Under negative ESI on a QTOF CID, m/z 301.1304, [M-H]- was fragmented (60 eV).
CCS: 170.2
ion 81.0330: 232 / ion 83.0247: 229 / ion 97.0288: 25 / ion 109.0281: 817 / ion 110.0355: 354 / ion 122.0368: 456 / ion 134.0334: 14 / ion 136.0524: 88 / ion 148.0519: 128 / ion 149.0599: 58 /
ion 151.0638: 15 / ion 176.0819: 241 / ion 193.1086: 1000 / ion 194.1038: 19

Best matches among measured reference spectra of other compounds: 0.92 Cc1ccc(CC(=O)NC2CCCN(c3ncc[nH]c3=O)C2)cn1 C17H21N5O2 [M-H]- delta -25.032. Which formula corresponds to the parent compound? C15H18N4O3. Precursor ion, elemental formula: C15H17N4O3-. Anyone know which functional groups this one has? amide, piperidine, furan. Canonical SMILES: c1c[nH]c(=O)c(N2CCCC(NC(=O)Cc3ccoc3)C2)n1.
